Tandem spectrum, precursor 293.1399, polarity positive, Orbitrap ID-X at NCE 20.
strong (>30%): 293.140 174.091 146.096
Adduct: [M+H]+
Neutral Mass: 292.1324
Candidate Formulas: C17H16N4O (+0.7 ppm), C17H24S2 (+2.3 ppm), C9H20N6O3S (+3.0 ppm), C6H19ClF2N8O (-4.2 ppm); 11 CHNOPSFCl formulas within 5 ppm
Formula: C17H16N4O
Smiles: CC1Cc2ccccc2N1C(=O)Cn1nnc2ccccc21
